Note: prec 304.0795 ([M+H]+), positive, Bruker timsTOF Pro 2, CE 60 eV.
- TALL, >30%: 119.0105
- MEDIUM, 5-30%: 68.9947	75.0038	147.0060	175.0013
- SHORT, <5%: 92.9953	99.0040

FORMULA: C13H12F3NO4
SMILES: CC1CN(C(=O)c2cc(F)c(F)c(O)c2F)CC1C(=O)O
NAME: rac-(3R,4R)-4-methyl-1-(2,4,5-trifluoro-3-hydroxybenzoyl)pyrrolidine-3-carboxylic acid
